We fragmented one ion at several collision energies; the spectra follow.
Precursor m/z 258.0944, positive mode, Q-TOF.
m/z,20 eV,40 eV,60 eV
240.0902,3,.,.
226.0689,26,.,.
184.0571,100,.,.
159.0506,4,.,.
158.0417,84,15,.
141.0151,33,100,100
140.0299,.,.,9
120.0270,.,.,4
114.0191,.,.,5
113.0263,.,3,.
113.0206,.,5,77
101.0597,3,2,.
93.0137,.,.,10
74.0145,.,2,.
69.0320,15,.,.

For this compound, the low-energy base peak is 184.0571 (C9H8F2NO+) and the high-energy base peak is 141.0151 (C7H3F2O+).
Question: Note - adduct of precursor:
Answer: [M+H]+
Question: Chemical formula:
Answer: C12H13F2NO3
Question: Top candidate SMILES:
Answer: COC(=O)CC(C)NC(=O)c1c(F)cccc1F
Question: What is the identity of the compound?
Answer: methyl 3-[(2,6-difluorophenyl)formamido]butanoate
